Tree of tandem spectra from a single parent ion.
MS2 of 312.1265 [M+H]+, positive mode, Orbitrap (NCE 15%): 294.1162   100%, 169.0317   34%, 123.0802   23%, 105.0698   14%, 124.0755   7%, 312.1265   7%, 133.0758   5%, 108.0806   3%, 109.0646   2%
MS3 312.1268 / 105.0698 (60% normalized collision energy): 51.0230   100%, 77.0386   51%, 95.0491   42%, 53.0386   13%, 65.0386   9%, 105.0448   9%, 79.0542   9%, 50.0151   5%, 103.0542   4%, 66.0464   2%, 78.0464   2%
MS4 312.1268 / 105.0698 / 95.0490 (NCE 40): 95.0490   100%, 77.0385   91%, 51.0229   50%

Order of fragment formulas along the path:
C15H22NO4S+, minus C7H13NO4S gives C8H9+
From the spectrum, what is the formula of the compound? C15H21NO4S. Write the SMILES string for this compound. Cc1ccc(C)c(S(=O)(=O)N2CCCC2CCC(=O)O)c1.
